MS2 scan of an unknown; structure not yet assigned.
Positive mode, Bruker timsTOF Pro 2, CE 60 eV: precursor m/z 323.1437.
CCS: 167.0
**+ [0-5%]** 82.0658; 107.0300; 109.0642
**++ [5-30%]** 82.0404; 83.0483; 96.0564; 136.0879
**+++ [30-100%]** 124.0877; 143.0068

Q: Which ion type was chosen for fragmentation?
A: [M+H]+
Q: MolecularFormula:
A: C16H20ClFN4
Q: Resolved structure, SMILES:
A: CC(C)(NCc1nnc2n1CCCC2)c1cccc(Cl)c1F
Q: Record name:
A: [2-(3-chloro-2-fluorophenyl)propan-2-yl]({5H,6H,7H,8H-[1,2,4]triazolo[4,3-a]pyridin-3-yl}methyl)amine
